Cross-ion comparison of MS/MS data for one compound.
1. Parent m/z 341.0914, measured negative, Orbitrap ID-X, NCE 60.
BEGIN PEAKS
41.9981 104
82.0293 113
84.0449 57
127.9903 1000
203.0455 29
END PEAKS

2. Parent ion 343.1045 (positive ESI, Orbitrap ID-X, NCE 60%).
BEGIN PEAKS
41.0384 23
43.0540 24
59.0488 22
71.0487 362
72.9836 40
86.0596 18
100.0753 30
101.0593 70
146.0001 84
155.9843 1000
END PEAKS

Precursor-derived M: 342.0987 from 341.0914 as [M-H]-; 342.0972 from 343.1045 as [M+H]+.
- Deduce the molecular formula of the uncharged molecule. C15H19ClN2O5
- Annotated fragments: from the [M-H]- precursor, 127.9903 C5H3ClNO-, 84.0449 C4H6NO-, 82.0293 C4H4NO-, 41.9981 CNO-
- Annotation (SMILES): COC(=O)CCCNC(=O)c1cnc(OC2CCOC2)c(Cl)c1
